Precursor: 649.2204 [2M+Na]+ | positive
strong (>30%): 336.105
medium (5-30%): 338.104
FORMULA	C15H20FNO3S
INSTRUMENT	Bruker timsTOF Pro 2
COLLISION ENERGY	stepped 20/40/60 eV
CCS	239.7
